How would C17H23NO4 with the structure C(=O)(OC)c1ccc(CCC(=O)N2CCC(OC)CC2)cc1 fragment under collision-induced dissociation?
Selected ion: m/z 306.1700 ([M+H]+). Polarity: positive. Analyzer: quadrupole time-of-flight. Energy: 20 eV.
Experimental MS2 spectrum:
          mz    intensity
     306.171          100
     274.144           84
     242.118           15
     191.071            3
     163.076            9
     147.081            7
     116.108           66
      84.082           97
Ion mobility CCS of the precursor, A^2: 176.7
